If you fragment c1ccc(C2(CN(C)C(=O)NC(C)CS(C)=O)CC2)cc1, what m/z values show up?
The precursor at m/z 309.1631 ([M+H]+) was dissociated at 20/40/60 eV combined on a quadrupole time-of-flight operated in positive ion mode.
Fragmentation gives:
major (>30%): m/z 91.0547 [C7H7+],103.0547 [C8H7+],115.0870 [C5H11N2O+],131.0859 [C10H11+],162.1282 [C11H16N+],188.1074 [C12H14NO+],245.1649 [C15H21N2O+]
moderate (5-30%): m/z 122.0637 [C4H12NOS+]
